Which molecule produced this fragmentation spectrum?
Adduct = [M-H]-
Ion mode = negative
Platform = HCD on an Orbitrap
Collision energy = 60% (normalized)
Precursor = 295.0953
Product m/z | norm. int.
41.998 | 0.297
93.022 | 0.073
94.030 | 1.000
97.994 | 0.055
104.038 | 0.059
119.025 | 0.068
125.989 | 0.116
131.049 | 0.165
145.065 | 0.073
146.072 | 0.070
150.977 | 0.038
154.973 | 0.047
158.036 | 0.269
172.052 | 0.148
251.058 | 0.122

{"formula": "C14H12N6O2", "smiles": "N(C(=O)c1ccc(=O)[nH]c1)c1cccc(-n2nnnc2C)c1"}
